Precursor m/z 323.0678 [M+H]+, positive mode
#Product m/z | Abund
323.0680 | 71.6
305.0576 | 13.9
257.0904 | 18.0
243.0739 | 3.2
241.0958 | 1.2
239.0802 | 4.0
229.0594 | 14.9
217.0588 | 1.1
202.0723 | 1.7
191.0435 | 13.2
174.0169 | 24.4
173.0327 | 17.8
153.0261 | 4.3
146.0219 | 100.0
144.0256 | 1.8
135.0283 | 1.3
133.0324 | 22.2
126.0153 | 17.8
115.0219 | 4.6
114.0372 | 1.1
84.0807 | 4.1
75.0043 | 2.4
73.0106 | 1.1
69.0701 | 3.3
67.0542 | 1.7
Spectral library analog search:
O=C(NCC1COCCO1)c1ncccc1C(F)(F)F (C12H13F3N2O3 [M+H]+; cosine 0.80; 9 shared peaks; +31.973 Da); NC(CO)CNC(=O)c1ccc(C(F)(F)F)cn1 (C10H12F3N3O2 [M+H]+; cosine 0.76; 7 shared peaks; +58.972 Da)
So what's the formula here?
C12H13F3N2O3S
Write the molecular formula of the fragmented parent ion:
C12H14F3N2O3S+
Identify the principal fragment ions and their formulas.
174.0169 C7H3F3NO+, 146.0219 C6H3F3N+, 133.0324 C5H9O2S+
Notes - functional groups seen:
amide, sulfone, pyridine, trifluoromethyl
Best-matching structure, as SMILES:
CC1C(NC(=O)c2cccc(C(F)(F)F)n2)CCS1(=O)=O
MS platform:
Bruker timsTOF Pro 2
Collision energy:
20/40/60 eV combined
CCS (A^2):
166.6
